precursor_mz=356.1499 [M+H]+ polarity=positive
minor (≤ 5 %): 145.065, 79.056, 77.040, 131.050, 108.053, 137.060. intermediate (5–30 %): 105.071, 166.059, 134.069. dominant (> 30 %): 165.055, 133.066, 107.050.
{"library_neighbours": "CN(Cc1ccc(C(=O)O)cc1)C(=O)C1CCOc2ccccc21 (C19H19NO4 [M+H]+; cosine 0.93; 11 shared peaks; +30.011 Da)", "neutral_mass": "355.1420", "formula": "C20H21NO5", "diagnostic_ions": "77.040 = phenyl", "groups": "carboxylic acid; amide; benzene ring", "smiles": "O=C(O)COc1cccc(CNC(=O)CC2CCOc3ccccc32)c1", "instrument": "Bruker timsTOF Pro 2", "collision_energy": "40 eV", "ccs": "180.6"}
